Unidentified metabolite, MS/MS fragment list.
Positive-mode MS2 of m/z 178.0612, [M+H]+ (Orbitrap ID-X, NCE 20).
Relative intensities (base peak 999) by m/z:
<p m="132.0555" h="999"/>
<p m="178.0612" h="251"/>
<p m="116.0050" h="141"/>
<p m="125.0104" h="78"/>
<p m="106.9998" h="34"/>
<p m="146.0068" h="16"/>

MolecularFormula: C8H7N3O2. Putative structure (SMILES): c12cccnc1n(CC(=O)O)nc2.
